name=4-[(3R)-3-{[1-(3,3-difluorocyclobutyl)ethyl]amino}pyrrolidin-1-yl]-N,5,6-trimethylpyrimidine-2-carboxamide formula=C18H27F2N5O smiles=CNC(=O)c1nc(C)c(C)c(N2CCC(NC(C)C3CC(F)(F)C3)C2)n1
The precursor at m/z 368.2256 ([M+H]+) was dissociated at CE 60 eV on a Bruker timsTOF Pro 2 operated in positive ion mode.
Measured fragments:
* m/z: 134.0725 Int.: 0.27
* m/z: 146.0725 Int.: 0.24
* m/z: 148.0879 Int.: 0.19
* m/z: 157.0765 Int.: 0.18 [C10H9N2+]
* m/z: 163.0987 Int.: 1.00
* m/z: 174.1033 Int.: 0.29
* m/z: 175.0992 Int.: 0.22
* m/z: 205.1089 Int.: 0.19 [C10H13N4O+]
CCS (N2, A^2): 185.9
